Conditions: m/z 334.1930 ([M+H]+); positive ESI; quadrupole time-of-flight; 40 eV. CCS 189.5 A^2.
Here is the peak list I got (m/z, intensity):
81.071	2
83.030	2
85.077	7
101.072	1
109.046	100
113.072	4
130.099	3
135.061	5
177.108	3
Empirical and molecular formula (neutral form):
C18H24FN3O2
Detected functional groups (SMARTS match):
amide; lactam; tertiary amine; benzene ring; piperazine; aryl fluoride
What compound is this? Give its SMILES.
O=C1CN(CC(=O)NC(c2ccc(F)cc2)C2CCCC2)CCN1
What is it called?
N-[cyclopentyl(4-fluorophenyl)methyl]-2-(3-oxopiperazin-1-yl)acetamide
